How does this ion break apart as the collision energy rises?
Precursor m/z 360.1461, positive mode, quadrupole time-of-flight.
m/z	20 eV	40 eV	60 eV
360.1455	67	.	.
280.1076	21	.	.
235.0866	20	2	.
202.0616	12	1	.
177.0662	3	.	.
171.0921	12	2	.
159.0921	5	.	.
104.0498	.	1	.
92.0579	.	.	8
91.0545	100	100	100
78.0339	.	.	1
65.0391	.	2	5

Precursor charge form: [M+H]+
What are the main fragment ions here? 280.1076 C16H14N3O2+, 202.0616 C10H8N3O2+, 171.0921 C11H11N2+, 91.0545 C7H7+
Determine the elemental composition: C20H17N5O2
Structure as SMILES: c1(-c2cc(C(=O)NCc3ccc(Cn4ccnc4)cc3)on2)ccccn1
